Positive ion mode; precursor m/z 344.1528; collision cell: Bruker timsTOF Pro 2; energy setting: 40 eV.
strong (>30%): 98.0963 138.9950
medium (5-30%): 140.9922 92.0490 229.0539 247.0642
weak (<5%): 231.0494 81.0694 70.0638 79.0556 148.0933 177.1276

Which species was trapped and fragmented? [M+H]+. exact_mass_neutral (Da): 343.1451. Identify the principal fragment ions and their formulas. 247.0642 C13H12ClN2O+, 229.0539 C13H10ClN2+, 138.9950 C7H4ClO+, 98.0963 C6H12N+, 92.0490 C6H6N+. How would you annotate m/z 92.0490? C6H6N+. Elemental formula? C19H22ClN3O. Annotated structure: O=C(c1ccccc1Cl)N(Cc1ccccn1)C1CCCNCC1.
